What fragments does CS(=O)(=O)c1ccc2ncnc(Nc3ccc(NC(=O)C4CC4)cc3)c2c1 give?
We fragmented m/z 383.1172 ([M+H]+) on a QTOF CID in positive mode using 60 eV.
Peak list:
130.0531 29
196.0882 17
208.0862 30
209.0942 27
219.0794 15
220.0870 17
221.0833 43
222.0922 16
234.0902 17
235.0989 85
236.1061 100
260.1189 15
262.0844 11
263.0934 33
275.1303 22
303.1242 23
CCS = 205.3
